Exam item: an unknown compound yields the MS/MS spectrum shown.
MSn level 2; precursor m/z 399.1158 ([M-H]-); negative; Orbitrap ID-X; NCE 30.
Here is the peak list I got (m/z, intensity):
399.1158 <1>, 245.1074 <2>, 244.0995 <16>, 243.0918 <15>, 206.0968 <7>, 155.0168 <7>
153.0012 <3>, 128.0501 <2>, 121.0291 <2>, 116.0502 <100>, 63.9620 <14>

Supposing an [M-H]- ion, M works out to 399.1158 + 1.0073 = 400.1231 Da.
We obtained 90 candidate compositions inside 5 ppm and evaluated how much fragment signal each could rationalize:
C13H22F2N4O6S +0.7 ppm, 99%
C16H24N4O4S2 -2.1 ppm, 96%
C24H20N2O2S -3.7 ppm, 100%
Tied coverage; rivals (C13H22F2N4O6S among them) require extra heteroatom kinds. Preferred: C24H20N2O2S, -3.7 ppm, RDBE 16.
Fragment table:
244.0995 C17H12N2-, loss of C7H7O2S
243.0918 C17H11N2-, loss of C7H8O2S
206.0968 C15H12N-, loss of C9H7NO2S
155.0168 C7H7O2S-, loss of C17H12N2
116.0502 C8H6N-, loss of C16H13NO2S
63.9620 O2S-, loss of C24H19N2
Answer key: IBR2 (C24H20N2O2S); SMILES O=S(=O)(Cc1ccccc1)N1C=Cc2ccccc2C1c1c[nH]c2ccccc12
